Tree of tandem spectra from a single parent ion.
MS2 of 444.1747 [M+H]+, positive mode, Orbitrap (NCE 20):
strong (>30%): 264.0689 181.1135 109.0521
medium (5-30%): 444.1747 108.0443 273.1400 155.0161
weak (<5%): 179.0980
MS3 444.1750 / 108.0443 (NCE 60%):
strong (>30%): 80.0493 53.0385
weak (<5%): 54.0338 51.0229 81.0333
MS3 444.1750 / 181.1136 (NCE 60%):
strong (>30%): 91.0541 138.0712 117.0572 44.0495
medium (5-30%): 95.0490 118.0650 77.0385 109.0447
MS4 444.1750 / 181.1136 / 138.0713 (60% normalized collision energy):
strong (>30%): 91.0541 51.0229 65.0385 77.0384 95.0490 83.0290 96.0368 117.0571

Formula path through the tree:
C23H27FN3O3S+, minus C17H21FN2O2S gives C6H6NO+
C23H27FN3O3S+, minus C13H13NO3S gives C10H14FN2+, minus C2H5N gives C8H9FN+
{"formula": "C23H26FN3O3S", "smiles": "Cc1ccc(S(=O)(=O)NCC(c2ccco2)N2CCN(c3ccccc3F)CC2)cc1"}
